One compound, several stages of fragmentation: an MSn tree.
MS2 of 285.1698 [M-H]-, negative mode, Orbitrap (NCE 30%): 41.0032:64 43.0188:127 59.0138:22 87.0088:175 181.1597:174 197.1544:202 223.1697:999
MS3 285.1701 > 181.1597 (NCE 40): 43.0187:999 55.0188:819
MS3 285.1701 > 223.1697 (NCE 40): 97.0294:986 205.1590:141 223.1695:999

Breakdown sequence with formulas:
C15H25O5- -(C3H4O4)-> C12H21O-
C15H25O5- -(CH2O3)-> C14H23O2-
formula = C15H26O5
smiles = CCCCCC=CCCCC(C(=O)O)C(O)CC(=O)O
name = 2-dec-4-enyl-3-hydroxypentanedioic acid
